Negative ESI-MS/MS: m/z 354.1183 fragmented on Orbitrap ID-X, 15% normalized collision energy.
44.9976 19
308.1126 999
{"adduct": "[M+HCOO]-", "neutral_mass": "309.1201", "candidate_formulas": "C14H14F3N5 (-0.1 ppm), C10H20ClN5O4 (-0.9 ppm), C11H15F4N5O (-3.8 ppm); 14 CHNOPSFCl formulas within 5 ppm", "formula": "C14H14F3N5", "groups": "pyridine; pyrimidine; trifluoromethyl", "smiles": "Cc1nc(NC2CN(c3ccccn3)C2)cc(C(F)(F)F)n1"}
